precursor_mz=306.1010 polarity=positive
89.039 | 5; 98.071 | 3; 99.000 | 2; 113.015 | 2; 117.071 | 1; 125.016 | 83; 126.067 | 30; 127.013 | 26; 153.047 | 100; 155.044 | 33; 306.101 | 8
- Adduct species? [M+H]+
- Molecule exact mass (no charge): 305.0931
- Formulas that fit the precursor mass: C15H16ClN3O2 (+2.0 ppm), C8H13ClFN9O (+7.1 ppm), C8H10F3N9O (-7.6 ppm); 50 CHNOPSFCl formulas within 10 ppm
- Formula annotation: C15H16ClN3O2
- Tentative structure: c1ccc(C(C)(C)C(=O)Nc2nccn(C)c2=O)cc1Cl
- MS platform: Bruker timsTOF Pro 2
- Which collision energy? stepped 20/40/60 eV
- CCS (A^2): 171.6
